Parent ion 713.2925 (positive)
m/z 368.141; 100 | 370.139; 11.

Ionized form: [2M+Na]+
Neutral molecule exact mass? 345.1511
Q: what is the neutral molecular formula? C18H23N3O2S
Main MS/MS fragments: 368.141 C18H23N3NaO2S+
Number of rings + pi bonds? 9
Instrument: Bruker timsTOF Pro 2
Collision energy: 60 eV
CCS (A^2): 262.9
